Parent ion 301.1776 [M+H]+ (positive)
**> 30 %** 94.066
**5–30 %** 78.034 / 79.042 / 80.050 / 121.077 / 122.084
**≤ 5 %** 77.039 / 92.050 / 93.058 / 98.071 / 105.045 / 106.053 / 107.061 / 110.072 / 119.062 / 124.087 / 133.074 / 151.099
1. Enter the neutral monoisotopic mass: 300.1699
2. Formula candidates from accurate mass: C15H20N6O (+1.5 ppm), C20H22F2 (+4.6 ppm), C8H25N6O4P (+9.4 ppm); 22 CHNOPSFCl formulas within 10 ppm
3. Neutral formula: C15H20N6O
4. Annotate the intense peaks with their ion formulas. 122.084 C7H10N2+; 80.050 C5H6N+; 79.042 C5H5N+
5. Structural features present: amide; pyridine
6. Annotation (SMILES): CCc1nnc2n1CCN(C(=O)c1ccnc(N(C)C)c1)C2
7. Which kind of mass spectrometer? Bruker timsTOF Pro 2
8. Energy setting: 60 eV
9. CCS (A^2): 178.5
